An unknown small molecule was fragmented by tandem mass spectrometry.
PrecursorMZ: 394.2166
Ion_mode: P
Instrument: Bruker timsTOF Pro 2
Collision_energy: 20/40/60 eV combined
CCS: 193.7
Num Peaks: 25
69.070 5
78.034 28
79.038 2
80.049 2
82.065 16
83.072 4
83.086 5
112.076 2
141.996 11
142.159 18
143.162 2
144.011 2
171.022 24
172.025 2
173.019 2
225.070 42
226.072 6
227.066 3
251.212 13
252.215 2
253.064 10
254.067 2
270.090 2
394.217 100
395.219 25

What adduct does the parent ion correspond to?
[M+H]+
Formula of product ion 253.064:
C11H13N2O3S+
Neutral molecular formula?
C20H31N3O3S
What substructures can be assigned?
amide; sulfonamide; pyridine; piperidine; pyrrolidine
Structure, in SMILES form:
CCC(C)(C)C1CCCN1C(=O)C1CCN(S(=O)(=O)c2cccnc2)CC1
State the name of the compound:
3-({4-[2-(2-methylbutan-2-yl)pyrrolidine-1-carbonyl]piperidin-1-yl}sulfonyl)pyridine
